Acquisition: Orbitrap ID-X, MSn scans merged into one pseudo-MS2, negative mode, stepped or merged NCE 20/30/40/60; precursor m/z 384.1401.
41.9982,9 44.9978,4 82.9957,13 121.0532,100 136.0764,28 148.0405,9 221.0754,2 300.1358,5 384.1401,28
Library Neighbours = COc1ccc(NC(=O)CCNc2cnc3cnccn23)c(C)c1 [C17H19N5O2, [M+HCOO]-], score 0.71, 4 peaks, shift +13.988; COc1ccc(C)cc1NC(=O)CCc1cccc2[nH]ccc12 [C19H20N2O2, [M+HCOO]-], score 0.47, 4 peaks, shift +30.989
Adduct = [M-H]-
Candidate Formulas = C20H20F5NO (+2.3 ppm), C11H25FN7O3PS (+3.3 ppm), C20H23N3O3S (+3.5 ppm), C19H26Cl2FN3 (-3.6 ppm); 47 CHNOPSFCl formulas within 5 ppm
Formula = C20H23N3O3S
Fragments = 148.0405 C8H6NO2-, 136.0764 C8H10NO-, 121.0532 C7H7NO-, 82.9957 C4H3S-, 41.9982 CNO-
Smiles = c1(C(=O)NC2CC3CC2N(C(=O)Nc2cc(C)ccc2OC)C3)cccs1
